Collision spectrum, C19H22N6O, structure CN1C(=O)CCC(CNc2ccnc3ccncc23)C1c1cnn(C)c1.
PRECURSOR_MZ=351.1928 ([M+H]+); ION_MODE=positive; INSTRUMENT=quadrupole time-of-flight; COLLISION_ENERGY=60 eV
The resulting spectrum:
Mz=104.050 I=5, Mz=129.045 I=3, Mz=130.051 I=14, Mz=131.061 I=24, Mz=133.077 I=8, Mz=157.063 I=14, Mz=158.072 I=100
